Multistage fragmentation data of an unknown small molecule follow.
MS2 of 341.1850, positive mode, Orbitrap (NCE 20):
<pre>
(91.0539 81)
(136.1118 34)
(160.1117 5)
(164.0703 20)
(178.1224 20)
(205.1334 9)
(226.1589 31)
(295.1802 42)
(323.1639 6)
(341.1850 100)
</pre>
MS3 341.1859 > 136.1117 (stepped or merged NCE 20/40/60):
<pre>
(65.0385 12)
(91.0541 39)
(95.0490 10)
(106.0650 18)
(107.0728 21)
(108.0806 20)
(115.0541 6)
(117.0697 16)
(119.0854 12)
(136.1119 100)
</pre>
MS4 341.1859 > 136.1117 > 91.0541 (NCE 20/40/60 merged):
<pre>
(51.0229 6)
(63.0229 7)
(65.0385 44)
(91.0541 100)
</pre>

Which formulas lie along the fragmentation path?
C20H25N2O3+ -(C11H11NO3)-> C9H14N+ -(C2H7N)-> C7H7+
{"adduct": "[M+H]+", "formula": "C20H24N2O3", "smiles": "CCc1cccc(C)c1NC(=O)CC(NCc1ccccc1)C(=O)O"}
